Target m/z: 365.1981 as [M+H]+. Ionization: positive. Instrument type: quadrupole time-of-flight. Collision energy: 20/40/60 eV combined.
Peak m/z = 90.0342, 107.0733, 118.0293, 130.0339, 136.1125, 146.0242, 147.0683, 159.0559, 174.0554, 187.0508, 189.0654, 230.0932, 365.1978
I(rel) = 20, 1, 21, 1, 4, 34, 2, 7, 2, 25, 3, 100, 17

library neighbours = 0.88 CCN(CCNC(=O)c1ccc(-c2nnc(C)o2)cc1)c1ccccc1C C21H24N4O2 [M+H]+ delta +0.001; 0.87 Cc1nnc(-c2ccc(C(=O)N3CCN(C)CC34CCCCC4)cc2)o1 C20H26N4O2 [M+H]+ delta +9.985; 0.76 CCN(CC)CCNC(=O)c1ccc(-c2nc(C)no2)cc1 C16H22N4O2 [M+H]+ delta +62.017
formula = C21H24N4O2
fragments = 230.0932 C12H12N3O2+; 187.0508 C10H7N2O2+; 159.0559 C9H7N2O+; 136.1125 C9H14N+; 118.0293 C7H4NO+; 90.0342 C6H4N+
name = N-{2-[ethyl(2-methylphenyl)amino]ethyl}-3-(5-methyl-1,3,4-oxadiazol-2-yl)benzamide
smiles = CCN(CCNC(=O)c1cccc(-c2nnc(C)o2)c1)c1ccccc1C
